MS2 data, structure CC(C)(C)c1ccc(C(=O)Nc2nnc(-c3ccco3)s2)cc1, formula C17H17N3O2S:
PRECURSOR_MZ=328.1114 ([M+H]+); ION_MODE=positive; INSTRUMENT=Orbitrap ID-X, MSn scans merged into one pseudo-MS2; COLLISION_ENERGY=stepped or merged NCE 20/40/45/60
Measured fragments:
161.096 999 C11H13O+
328.111 332 C17H18N3O2S+
105.070 214
91.054 209
118.078 208 C9H10+
117.070 134 C9H9+
146.072 122 C10H10O+
115.054 64 C9H7+
103.054 62
79.054 53 C6H7+
57.070 52 C4H9+
77.038 44 C6H5+
90.046 40
95.049 27
55.054 25 C4H7+
